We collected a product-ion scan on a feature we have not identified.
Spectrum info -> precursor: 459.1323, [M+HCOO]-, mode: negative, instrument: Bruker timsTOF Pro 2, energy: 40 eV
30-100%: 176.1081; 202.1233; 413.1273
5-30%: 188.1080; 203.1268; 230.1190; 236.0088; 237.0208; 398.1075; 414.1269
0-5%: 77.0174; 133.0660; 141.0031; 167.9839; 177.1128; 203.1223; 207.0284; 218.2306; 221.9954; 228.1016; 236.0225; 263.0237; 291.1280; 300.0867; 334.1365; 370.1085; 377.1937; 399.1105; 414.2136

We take [M+HCOO]-, so the intact neutral weighs 459.1323 - 44.9982 = 414.1341 Da.
Elemental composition C22H23ClN2O4 (-1.3 ppm, RDBE 12), picked from 190 formulas within 10 ppm.
Fragment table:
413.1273 C22H22ClN2O4-, loss of formic acid from the adduct (CH2O2)
398.1075 C21H19ClN2O4-, loss of C2H5O2
202.1233 C13H16NO-, loss of C10H8ClNO5
188.1080 C12H14NO-, loss of C11H10ClNO5
176.1081 C11H14NO-, loss of C12H10ClNO5
Explained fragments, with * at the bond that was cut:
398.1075 *Oc1ccc(N2C(=O)CC(N3CCC(c4ccc(O)cc4)CC3)C2=O)cc1Cl
202.1233 *CC(*)N1CCC(c2ccc(O)cc2)CC1
188.1080 *C(*)N1CCC(c2ccc(O)cc2)CC1
176.1081 *N1CCC(c2ccc(O)cc2)CC1
Match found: C22H23ClN2O4 / COc1ccc(N2C(=O)CC(N3CCC(c4ccc(O)cc4)CC3)C2=O)cc1Cl
